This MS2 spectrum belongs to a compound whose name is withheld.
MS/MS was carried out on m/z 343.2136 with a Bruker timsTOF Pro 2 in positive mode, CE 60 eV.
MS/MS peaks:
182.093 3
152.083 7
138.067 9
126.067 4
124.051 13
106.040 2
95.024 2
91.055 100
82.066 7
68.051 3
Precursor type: [M+H]+. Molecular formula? C19H26N4O2. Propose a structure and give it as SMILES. CC1CN(Cc2ccccc2)CCN(c2cncc(OCCO)n2)C1.
